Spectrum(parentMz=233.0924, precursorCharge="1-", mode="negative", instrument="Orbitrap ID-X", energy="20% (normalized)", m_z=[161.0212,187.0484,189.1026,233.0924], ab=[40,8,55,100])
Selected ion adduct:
[M-H]-
Which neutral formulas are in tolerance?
C7H15ClN6O (+0.4 ppm), C7H14F4N2O2 (+2.3 ppm), C12H14N2O3 (-3.3 ppm), C12H17ClF2 (+4.2 ppm); 6 CHNOPSFCl formulas within 5 ppm
Chemical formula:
C12H14N2O3
Fragment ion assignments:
189.1026 C11H13N2O-
Molecular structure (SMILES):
O=C(O)C1CCN(C(=O)c2cccnc2)CC1
